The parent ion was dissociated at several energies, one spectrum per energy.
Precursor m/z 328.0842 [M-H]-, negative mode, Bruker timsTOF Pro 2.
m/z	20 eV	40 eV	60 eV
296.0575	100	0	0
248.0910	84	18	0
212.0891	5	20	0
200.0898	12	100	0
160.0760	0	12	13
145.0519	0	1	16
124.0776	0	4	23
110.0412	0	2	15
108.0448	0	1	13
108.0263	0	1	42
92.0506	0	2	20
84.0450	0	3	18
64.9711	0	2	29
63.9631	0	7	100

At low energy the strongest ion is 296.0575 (C11H13F3NO3S-), but at high energy 63.9631 (O2S-) outgrows it.
Formula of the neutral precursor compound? C12H18F3NO4S
Structure, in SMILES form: COC(=O)C1(CS(=O)(=O)NCC2CC(C(F)(F)F)C2)CC1
